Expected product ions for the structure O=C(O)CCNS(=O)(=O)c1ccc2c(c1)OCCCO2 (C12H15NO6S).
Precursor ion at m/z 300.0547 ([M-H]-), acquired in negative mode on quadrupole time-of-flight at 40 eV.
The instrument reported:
|m/z|int|assignment|
|---:|---:|---:|
|77.966|5|NO2S-|
|79.982|20|H2NO2S-|
|95.014|11||
|120.046|4||
|123.032|4||
|134.061|9||
|164.072|9||
|172.007|3|C6H6NO3S-|
|184.007|3|C7H6NO3S-|
|198.023|11|C8H8NO3S-|
|200.002|7|C7H6NO4S-|
|228.034|100|C9H10NO4S-|
Ion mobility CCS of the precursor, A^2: 159.2
